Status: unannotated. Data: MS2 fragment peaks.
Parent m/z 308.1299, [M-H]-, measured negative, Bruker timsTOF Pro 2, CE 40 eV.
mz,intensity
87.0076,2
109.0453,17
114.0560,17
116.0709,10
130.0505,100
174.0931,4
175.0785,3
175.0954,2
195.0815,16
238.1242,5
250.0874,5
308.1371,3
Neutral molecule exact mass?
309.1376
Which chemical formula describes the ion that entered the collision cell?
C16H19FNO4-
Dominant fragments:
238.1242 C16H16NO-; 130.0505 C5H8NO3-; 116.0709 C5H10NO2-; 114.0560 C5H8NO2-; 109.0453 C7H6F-
Peak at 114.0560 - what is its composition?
C5H8NO2-
Which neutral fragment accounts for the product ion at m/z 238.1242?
FH3O3
What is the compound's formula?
C16H20FNO4
What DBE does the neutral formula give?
7
Which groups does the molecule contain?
carboxylic acid, amide, benzene ring, morpholine, aryl fluoride
SMILES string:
CC(CCc1ccccc1F)C(=O)N1CCOC(C(=O)O)C1
